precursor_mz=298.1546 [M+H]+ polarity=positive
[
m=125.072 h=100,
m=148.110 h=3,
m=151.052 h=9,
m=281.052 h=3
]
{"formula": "C17H19N3O2", "smiles": "Cn1cccc(NC(=O)NC2(C)Cc3ccccc3C2)c1=O", "instrument": "Bruker timsTOF Pro 2", "collision_energy": "20 eV", "ccs": "260.7"}
